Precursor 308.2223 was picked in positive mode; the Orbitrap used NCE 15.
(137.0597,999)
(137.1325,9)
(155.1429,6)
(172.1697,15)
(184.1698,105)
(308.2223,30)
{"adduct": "[M+H]+", "neutral_mass": "307.2147", "formula": "C18H29NO3", "np_class": "Alkaloids; Pseudoalkaloids; Capsaicins and Capsaicinoids", "smiles": "COc1cc(CNC(=O)CCCCCCC(C)C)ccc1O", "name": "Dihydrocapsaicin", "reported_from": "Capsicum annuum, Capsicum pubescens"}
